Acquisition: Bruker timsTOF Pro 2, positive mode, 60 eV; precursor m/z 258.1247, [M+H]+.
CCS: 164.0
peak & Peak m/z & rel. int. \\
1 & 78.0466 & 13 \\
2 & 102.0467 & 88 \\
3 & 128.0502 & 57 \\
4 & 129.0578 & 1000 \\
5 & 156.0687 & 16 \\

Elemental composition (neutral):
C14H15N3O2
Tentative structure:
CCNC(=O)CNC(=O)c1ccnc2ccccc12
